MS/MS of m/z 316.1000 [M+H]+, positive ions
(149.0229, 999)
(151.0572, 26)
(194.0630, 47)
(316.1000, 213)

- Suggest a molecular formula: C17H17NO3S
- Precursor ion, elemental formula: C17H18NO3S+
- Fragment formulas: 194.0630 C10H12NOS+; 149.0229 C8H5O3+
- Substructures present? amide, benzene ring, piperidine, thiophene
- Assigned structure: O=C(c1ccc2c(c1)OCO2)N1CCC(c2cccs2)CC1
- MS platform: Orbitrap ID-X
- Collision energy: NCE 30
